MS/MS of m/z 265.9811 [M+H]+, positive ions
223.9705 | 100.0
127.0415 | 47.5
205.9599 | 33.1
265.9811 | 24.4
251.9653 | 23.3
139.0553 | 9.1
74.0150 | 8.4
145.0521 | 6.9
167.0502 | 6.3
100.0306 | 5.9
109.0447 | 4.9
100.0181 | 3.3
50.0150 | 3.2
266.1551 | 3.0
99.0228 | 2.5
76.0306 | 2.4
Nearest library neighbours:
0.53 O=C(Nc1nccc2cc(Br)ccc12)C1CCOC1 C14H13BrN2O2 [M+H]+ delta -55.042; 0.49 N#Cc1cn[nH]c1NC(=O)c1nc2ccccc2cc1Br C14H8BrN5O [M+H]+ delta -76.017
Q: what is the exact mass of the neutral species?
264.9738
Formula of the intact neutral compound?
C11H8BrNO2
Elemental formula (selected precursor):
C11H9BrNO2+
Proper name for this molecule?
Methyl 5-bromoquinoline-2-carboxylate
Identify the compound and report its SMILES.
COC(=O)c1ccc2c(Br)cccc2n1
MS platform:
Orbitrap ID-X, MSn scans merged into one pseudo-MS2
Which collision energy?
NCE 20/30/40/60 merged
